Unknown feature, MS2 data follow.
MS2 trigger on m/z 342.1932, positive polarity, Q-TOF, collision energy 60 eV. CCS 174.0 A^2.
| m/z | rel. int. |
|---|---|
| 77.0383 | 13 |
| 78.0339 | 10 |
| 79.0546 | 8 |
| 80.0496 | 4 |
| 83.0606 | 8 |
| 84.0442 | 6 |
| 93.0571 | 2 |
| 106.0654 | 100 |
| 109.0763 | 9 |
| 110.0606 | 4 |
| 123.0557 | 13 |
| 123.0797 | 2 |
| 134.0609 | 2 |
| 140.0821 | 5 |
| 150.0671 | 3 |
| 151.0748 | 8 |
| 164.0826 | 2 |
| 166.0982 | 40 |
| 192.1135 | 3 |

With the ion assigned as [M+H]+, the free molecule has mass 342.1932 - 1.0073 = 341.1859.
Formula: C18H23N5O2, +2.2 ppm, RDBE 10 (one of 32 candidates at 10 ppm).
Sub-formulas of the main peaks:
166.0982 C8H12N3O+, loss of C10H12N2O
140.0821 C6H10N3O+, loss of C12H14N2O
123.0557 C6H7N2O+, loss of C12H17N3O
109.0763 C6H9N2+, loss of C12H15N3O2
106.0654 C7H8N+, loss of C11H16N4O2
84.0442 C4H6NO+, loss of C14H18N4O
83.0606 C4H7N2+, loss of C14H17N3O2
78.0339 C5H4N+, loss of C13H20N4O2
77.0383 C6H5+, loss of C12H19N5O2
Fragment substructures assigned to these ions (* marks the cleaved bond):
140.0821 *N(*)c1nc(C)cc(OC)n1
123.0557 *c1nc(C)cc(OC)n1
106.0654 *CCc1ccncc1
83.0606 *N1CCN(*)CC1
It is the C18H23N5O2 compound drawn as COc1cc(C)nc(N2CCN(C(=O)CCc3ccncc3)CC2)n1.
